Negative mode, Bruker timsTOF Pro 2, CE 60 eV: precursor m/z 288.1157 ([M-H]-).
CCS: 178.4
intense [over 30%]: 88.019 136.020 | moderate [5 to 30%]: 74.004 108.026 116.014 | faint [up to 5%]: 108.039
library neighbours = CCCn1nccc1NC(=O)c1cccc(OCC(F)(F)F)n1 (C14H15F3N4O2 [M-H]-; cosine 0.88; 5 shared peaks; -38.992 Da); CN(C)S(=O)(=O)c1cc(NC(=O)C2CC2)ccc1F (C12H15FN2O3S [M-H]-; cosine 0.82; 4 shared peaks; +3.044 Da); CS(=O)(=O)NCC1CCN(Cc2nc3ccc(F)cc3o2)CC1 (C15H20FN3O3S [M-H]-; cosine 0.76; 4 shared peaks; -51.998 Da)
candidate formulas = C7H18ClF2N7O (+0.1 ppm), C15H16FN3O2 (+1.1 ppm), C13H21FNO3P (-4.6 ppm), C9H21ClFN3O4 (+8.7 ppm), C8H21FN3O5P (+9.3 ppm); 26 CHNOPSFCl formulas within 10 ppm
formula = C15H16FN3O2
groups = amide, primary amine, benzene ring, aryl fluoride
name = rac-(1R,2R,4S,5S)-4-amino-N-[(5-fluoro-1,2-benzoxazol-3-yl)methyl]bicyclo[3.1.0]hexane-2-carboxamide
smiles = NC1CC(C(=O)NCc2noc3ccc(F)cc23)C2CC12
